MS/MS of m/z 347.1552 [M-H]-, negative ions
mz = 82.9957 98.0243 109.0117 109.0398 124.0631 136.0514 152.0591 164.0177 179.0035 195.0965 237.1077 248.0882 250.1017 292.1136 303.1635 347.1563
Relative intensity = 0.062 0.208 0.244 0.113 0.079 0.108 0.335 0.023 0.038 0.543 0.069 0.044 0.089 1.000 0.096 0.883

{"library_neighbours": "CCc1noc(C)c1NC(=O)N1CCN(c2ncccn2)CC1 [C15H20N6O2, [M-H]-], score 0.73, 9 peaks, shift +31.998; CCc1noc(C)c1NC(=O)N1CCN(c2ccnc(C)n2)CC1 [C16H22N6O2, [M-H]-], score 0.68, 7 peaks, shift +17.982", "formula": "C17H24N4O2S", "fragments": "195.0965 C10H15N2S-, 152.0591 C7H8N2O2-, 136.0514 C6H6N3O-, 109.0398 C5H5N2O-, 109.0117 C6H5S-", "smiles": "CCc1noc(C)c1NC(=O)N1CCN(C(C)c2ccsc2)CC1", "instrument": "Bruker timsTOF Pro 2", "collision_energy": "20/40/60 eV combined", "ccs": "191.9"}
